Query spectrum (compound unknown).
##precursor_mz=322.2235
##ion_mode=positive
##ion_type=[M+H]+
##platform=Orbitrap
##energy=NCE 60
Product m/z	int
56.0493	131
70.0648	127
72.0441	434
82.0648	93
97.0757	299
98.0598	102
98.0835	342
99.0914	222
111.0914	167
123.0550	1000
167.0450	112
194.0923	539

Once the [M+H]+ adduct is accounted for, M = 322.2235 - 1.0073 = 321.2162 Da.
5 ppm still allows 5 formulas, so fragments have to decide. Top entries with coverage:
C16H35NOS2 +0.7 ppm, 19%
C16H27N5O2 -0.8 ppm, 97%
C11H28ClN9 +1.9 ppm, 39%
C15H31NO6 +3.4 ppm, 19%
C13H28FN5O3 -4.3 ppm, 54%
Most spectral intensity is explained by C16H27N5O2; it sits at -0.8 ppm with RDBE 6.
Which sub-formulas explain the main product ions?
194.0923 C9H12N3O2+, loss of C7H16N2
123.0550 C6H7N2O+, loss of C10H21N3O
111.0914 C6H11N2+, loss of C10H17N3O2
99.0914 C5H11N2+, loss of C11H17N3O2
98.0835 C5H10N2+, loss of C11H18N3O2
97.0757 C5H9N2+, loss of C11H19N3O2
72.0441 C3H6NO+, loss of C13H22N4O
70.0648 C4H8N+, loss of C12H20N4O2
56.0493 C3H6N+, loss of C13H22N4O2
The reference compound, Cc1cc(C(=O)N2CCN(C)CC2)nn1CC(=O)NCC(C)C, has the formula C16H27N5O2.
